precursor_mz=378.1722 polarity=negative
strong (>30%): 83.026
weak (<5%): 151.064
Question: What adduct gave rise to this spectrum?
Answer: [M-H]-
Question: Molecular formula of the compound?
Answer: C16H25N7O2S
Question: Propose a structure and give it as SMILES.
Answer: CCCCc1nnc(NC(=O)CN2CCN(Cc3noc(C)n3)CC2)s1
Question: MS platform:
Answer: Bruker timsTOF Pro 2
Question: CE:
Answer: 60 eV
Question: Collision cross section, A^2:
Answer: 198.7
